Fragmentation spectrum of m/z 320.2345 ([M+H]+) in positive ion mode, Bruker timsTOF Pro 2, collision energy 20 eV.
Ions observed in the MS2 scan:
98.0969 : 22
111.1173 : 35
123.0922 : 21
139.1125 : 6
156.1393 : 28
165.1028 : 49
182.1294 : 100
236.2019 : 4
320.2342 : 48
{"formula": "C18H29N3O2", "smiles": "Cc1nc(C2(NC(=O)C(C)CC3CCCC3)CCCCC2)no1"}
